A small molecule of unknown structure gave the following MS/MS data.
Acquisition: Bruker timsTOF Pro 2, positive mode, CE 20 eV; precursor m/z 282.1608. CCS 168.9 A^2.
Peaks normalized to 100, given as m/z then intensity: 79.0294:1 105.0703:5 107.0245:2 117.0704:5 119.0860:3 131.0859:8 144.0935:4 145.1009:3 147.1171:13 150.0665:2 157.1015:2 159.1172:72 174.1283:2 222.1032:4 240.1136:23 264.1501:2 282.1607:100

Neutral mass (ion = [M+H]+): 282.1608 - 1.0073 = 281.1535 Da.
Entry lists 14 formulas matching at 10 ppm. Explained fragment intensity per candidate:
C9H21ClFN7 +1.5 ppm, 86%
C14H20FN3O2 -1.5 ppm, 82%
C17H19N3O +2.5 ppm, 100%
C7H17F2N9O +4.0 ppm, 96%
C10H16FN9 +8.0 ppm, 81%
The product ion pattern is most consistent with C17H19N3O (mass error +2.5 ppm, RDBE 10).
Explaining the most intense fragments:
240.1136 C14H14N3O+, loss of propene (C3H6)
222.1032 C14H12N3+, loss of C3H8O
159.1172 C12H15+, loss of C5H5N3O
147.1171 C11H15+, loss of C6H5N3O
144.0935 C11H12+, loss of C6H8N3O
131.0859 C10H11+, loss of C7H9N3O
119.0860 C9H11+, loss of C8H9N3O
117.0704 C9H9+, loss of C8H11N3O
105.0703 C8H9+, loss of C9H11N3O
Observed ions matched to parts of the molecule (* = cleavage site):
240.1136 *c1cccc2c1CCN(C(=O)c1cnccn1)C2
159.1172 *CCc1c(C*)cccc1C(C)C
119.0860 *c1cccc(C(C)C)c1*
117.0704 *c1cccc(C(C)C)c1*
In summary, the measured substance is CC(C)c1cccc2c1CCN(C(=O)c1cnccn1)C2, of composition C17H19N3O.
